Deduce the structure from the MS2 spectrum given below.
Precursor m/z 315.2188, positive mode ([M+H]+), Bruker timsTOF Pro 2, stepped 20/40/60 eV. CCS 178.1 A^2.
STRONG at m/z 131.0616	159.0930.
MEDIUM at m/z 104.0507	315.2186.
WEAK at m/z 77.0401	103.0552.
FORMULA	C18H26N4O
NAME	2-{1-[(1-ethyl-1H-indazol-3-yl)methyl]piperidin-4-yl}-N-methylacetamide
SMILES	CCn1nc(CN2CCC(CC(=O)NC)CC2)c2ccccc21
